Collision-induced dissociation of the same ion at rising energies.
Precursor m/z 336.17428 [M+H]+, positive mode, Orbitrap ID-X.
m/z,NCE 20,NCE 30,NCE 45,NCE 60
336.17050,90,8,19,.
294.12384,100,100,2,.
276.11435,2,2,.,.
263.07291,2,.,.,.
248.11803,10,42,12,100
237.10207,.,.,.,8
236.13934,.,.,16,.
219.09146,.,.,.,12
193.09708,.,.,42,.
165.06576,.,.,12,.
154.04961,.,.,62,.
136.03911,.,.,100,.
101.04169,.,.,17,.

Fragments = 236.13934 C12H18N3O2+; 193.09708 C10H13N2O2+; 165.06576 C8H9N2O2+; 136.03911 C7H6NO2+; 101.04169 C5H9S+
Formula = C17H25N3O2S
Smiles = Cn1cccc(C(=O)N2CCCN(C3CCSCC3)CC2)c1=O
